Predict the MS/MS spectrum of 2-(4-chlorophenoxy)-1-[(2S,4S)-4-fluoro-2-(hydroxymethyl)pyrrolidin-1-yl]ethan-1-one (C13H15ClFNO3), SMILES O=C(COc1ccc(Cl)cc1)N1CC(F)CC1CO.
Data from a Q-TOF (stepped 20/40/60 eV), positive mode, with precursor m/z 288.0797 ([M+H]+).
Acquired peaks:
75.023	20	C6H3+
77.039	24	C6H5+
82.065	22	C5H8N+
102.072	58	C5H9FN+
111.000	79	C6H4Cl+
113.015	18	C6H6Cl+
120.082	21	C5H11FNO+
130.066	30	C6H9FNO+
132.082	46	C6H11FNO+
141.010	45	C7H6ClO+
143.074	40	C7H10FNO+
242.075	17	C12H14ClFNO+
270.069	55	C13H14ClFNO2+
288.080	100	C13H16ClFNO3+
Collision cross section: 165.0
